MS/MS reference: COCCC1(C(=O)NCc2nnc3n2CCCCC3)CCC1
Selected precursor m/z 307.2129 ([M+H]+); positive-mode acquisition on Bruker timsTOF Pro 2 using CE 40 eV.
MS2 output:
up to 5%: [77.0388 [C6H5+] 96.0557 [C4H6N3+] 96.0809 [C6H10N+] 110.0716 [C5H8N3+] 113.0600 [C6H9O2+]]
5 to 30%: [79.0546 [C6H7+] 83.0858 [C6H11+] 113.0967 [C7H13O+] 138.1035 [C7H12N3+] 141.0912 [C8H13O2+] 152.1185 [C8H14N3+] 167.1295 [C8H15N4+] 181.1455 [C9H17N4+]]
over 30%: [81.0702 [C6H9+] 150.1030 [C8H12N3+]]
CCS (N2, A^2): 173.7
